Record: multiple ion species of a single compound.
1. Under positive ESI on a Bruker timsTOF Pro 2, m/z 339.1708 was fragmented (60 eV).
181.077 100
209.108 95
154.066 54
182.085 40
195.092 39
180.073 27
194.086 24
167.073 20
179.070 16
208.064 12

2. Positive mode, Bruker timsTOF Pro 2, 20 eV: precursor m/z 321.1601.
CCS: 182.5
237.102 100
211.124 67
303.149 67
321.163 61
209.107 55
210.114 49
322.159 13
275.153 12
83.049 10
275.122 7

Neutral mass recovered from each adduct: 338.1635 from 339.1708 as [M+H]+; 338.1634 from 321.1601 as [M+H-H2O]+.
Formula: C20H22N2O3
Fragments: from the [M+H]+ precursor, 209.108 C14H13N2+; 195.092 C13H11N2+; 194.086 C13H10N2+; 182.085 C12H10N2+; 181.077 C12H9N2+
Smiles: C1CCC1(O)C(O)C(=O)Nc1ccc2c(c1)c1ccccc1n2CC
